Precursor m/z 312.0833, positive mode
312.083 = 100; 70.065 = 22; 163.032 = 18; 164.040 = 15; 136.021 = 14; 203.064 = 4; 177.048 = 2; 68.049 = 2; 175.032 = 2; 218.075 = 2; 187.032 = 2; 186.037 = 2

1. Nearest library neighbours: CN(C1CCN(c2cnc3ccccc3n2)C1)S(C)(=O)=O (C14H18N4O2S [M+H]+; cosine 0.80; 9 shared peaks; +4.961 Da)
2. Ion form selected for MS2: [M+H]+
3. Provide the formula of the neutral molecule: C13H17N3O2S2
4. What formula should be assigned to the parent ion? C13H18N3O2S2+
5. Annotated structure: CN(C1CCN(c2nc3ccccc3s2)C1)S(C)(=O)=O
6. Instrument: Orbitrap ID-X
7. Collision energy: merged NCE 15/20/45/60
